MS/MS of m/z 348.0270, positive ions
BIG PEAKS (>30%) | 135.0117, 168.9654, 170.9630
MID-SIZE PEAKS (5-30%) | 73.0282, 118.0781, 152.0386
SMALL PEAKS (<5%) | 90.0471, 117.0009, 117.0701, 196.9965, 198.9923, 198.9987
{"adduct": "[M+H]+", "formula": "C13H18BrNO3S", "rdbe": "5", "smiles": "CC(C)(NC(=O)CCS(C)(=O)=O)c1ccccc1Br", "instrument": "Bruker timsTOF Pro 2", "collision_energy": "40 eV", "ccs": "164.9"}
